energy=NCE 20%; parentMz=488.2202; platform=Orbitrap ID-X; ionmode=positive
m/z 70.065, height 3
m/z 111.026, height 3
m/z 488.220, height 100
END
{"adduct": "[M+H]+", "candidate_formulas": "C18H27F6N7O2 (-0.2 ppm), C26H34FN3OS2 (+0.4 ppm), C26H26FN7O2 (-0.6 ppm), C25H30F5NO3 (-3.4 ppm), C21H36ClF2NO7 (-3.9 ppm); 112 CHNOPSFCl formulas within 5 ppm", "formula": "C26H26FN7O2", "name": "Avitinib", "smiles": "C=CC(=O)Nc1cccc(Oc2nc(Nc3ccc(N4CCN(C)CC4)c(F)c3)nc3[nH]ccc23)c1"}
